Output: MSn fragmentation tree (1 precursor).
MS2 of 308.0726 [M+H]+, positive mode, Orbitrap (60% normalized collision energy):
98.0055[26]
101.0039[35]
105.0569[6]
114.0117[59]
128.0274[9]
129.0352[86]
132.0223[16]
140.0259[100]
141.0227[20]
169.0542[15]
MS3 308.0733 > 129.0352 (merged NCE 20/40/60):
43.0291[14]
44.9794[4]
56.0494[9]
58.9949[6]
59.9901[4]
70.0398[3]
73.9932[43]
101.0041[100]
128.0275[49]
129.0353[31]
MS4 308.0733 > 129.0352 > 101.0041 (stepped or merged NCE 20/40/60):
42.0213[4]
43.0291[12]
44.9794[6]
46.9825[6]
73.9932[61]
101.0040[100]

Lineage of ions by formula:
C13H15ClN5S+ -(C9H8ClN2)-> C4H7N3S+ -(C2H4)-> C2H3N3S+
formula	C13H14ClN5S
smiles	CCn1c(CNc2ccc(Cl)cc2)nnc1SCC#N
